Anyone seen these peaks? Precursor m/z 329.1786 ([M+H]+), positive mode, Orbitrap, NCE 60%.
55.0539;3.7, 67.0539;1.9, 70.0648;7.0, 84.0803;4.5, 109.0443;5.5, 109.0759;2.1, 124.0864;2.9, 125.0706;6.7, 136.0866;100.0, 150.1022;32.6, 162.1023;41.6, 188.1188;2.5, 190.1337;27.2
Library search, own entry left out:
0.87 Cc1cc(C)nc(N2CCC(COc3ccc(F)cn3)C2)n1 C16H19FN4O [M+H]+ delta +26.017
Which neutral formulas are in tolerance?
C17H26ClFN2O (-1.4 ppm), C18H24N4S (-2.6 ppm), C12H23F3N4O3 (-2.7 ppm), C19H30Cl2 (-3.5 ppm); 20 CHNOPSFCl formulas within 5 ppm
Which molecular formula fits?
C18H24N4S
Are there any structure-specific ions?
84.0803 = tetrahydropyridinium (piperidine type)
Structure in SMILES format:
Cc1cc(C)nc(N2CCC(N3CCc4sccc4C3)CC2)n1
